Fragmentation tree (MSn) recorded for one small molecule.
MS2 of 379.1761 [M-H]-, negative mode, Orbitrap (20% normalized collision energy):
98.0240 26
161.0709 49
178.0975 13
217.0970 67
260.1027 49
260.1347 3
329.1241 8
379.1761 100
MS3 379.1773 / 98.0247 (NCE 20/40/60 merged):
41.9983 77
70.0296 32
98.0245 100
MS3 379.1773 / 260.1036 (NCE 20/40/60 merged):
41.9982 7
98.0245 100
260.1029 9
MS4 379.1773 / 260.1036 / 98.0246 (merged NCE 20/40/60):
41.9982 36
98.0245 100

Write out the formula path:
C21H23N4O3-, minus C17H19N3O gives C4H4NO2-
C21H23N4O3-, minus C8H9N gives C13H14N3O3-, minus C9H10N2O gives C4H4NO2-
Elemental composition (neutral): C21H24N4O3. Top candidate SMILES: O=C(CCNC(=O)C1CC(=O)N(Cc2ccccc2)C1)NCc1cccnc1.
